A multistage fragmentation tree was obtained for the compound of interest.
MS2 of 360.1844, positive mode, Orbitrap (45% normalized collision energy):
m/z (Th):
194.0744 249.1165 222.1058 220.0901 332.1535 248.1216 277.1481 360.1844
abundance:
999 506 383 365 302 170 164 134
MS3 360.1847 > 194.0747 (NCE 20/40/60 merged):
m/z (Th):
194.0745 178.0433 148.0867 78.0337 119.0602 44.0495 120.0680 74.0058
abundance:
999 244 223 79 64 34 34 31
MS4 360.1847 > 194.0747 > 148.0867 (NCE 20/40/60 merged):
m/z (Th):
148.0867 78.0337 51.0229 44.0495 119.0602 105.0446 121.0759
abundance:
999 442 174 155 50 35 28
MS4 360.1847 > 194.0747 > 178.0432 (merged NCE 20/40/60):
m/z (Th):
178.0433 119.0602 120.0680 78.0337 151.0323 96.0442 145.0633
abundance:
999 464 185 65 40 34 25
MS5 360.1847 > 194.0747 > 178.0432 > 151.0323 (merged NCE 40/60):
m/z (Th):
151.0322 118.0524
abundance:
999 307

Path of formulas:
C18H26N5OS+ -(C9H14N2O)-> C9H12N3S+ -(CH2S)-> C8H10N3+
C18H26N5OS+ -(C9H14N2O)-> C9H12N3S+ -(CH4)-> C8H8N3S+ -(CHN)-> C7H7N2S+
Q: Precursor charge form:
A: [M+H]+
Q: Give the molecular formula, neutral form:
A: C18H25N5OS
Q: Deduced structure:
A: CSc1nc(C2CCC2)cc(N2CCN(Cc3cc(C)on3)CC2)n1
